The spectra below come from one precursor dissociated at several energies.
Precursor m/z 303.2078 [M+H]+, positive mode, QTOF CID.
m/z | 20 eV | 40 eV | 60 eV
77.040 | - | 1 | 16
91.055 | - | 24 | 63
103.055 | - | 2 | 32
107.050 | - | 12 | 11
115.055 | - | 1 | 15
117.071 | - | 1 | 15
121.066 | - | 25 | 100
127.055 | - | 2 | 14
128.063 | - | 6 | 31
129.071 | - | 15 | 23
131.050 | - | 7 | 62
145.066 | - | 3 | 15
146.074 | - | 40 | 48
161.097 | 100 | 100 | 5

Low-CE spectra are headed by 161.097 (C11H13O+); high-CE spectra are headed by 121.066 (C8H9O+).
Major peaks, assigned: 161.097 C11H13O+; 146.074 C10H10O+; 145.066 C10H9O+; 131.050 C9H7O+; 129.071 C10H9+; 128.063 C10H8+; 127.055 C10H7+; 121.066 C8H9O+. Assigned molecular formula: C18H26N2O2. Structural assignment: COc1ccc(C(NC(=O)N(C(C)C)C2CC2)C2CC2)cc1.
